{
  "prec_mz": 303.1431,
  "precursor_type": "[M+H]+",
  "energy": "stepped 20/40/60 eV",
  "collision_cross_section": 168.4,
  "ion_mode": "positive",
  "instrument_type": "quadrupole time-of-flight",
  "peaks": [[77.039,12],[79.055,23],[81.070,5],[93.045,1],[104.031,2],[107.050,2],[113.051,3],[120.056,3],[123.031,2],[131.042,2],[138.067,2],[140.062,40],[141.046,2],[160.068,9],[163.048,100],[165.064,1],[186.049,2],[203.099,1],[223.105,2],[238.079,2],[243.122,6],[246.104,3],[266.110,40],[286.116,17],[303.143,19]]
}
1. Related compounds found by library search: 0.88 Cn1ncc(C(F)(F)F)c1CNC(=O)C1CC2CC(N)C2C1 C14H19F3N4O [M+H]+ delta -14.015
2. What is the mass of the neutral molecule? 302.1354
3. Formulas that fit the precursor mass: C13H17F3N4O (+1.3 ppm), C12H24F2O4S (-1.7 ppm), C13H25F3S2 (+2.8 ppm); 33 CHNOPSFCl formulas within 10 ppm
4. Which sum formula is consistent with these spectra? C13H17F3N4O
5. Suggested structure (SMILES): Cn1ncc(C(F)(F)F)c1CNC(=O)C1CC(N)C2CC12
